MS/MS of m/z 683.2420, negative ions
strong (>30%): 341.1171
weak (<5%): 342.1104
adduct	[2M-H]-
formula	C15H22N2O5S
instrument	Bruker timsTOF Pro 2
collision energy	20 eV
ccs	248.1
